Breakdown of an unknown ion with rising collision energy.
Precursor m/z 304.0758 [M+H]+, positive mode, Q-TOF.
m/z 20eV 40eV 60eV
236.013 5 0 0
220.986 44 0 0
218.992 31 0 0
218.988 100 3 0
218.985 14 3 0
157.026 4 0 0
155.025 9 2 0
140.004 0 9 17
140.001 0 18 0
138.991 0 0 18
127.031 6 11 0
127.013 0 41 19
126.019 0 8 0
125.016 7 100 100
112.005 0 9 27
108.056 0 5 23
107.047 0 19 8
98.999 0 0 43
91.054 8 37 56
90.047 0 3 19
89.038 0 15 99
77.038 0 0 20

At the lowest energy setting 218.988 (C8H8ClO3S+) is the base peak; at the highest, 125.016 (C7H6Cl+) is.
fragments	218.992 C11H6ClNS+, 218.988 C8H8ClO3S+, 140.001 C7H5ClO+, 127.031 C7H8Cl+, 125.016 C7H6Cl+, 107.047 C7H7O+, 91.054 C7H7+, 90.047 C7H6+
formula	C13H18ClNO3S
smiles	COc1cc(C)c(Cl)cc1S(=O)(=O)NC1CCCC1
